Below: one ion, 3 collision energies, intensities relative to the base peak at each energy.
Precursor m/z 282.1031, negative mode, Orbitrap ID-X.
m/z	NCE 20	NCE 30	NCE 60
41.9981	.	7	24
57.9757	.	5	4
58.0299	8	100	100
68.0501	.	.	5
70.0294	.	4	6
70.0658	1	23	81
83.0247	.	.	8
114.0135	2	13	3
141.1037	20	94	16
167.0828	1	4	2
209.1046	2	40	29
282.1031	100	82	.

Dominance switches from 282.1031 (C11H16N5O2S-) to 58.0299 (C2H4NO-) across the collision energy range.
Identify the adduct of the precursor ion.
[M-H]-
Determine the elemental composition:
C11H17N5O2S
Translate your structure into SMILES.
N1(C(=O)Nc2nnc(C)s2)CCCN(C(C)=O)CC1
